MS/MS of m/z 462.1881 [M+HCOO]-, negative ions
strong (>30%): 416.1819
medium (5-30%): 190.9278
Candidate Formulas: C21H27N3O6 (-0.2 ppm), C19H29F2N3O3S (+0.3 ppm), C18H31ClF3NO4 (+1.3 ppm), C14H33ClFN7S2 (-3.0 ppm), C21H30ClF2NO3 (+4.0 ppm); 53 CHNOPSFCl formulas within 5 ppm
Formula: C21H27N3O6
Fragments: 416.1819 C21H26N3O6-
Smiles: O1CCN(Cc2cc(=O)c(OC)cn2CC(=O)Nc2ccc(OC)c(OC)c2)CC1
Instrument: Orbitrap ID-X
Collision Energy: NCE 20
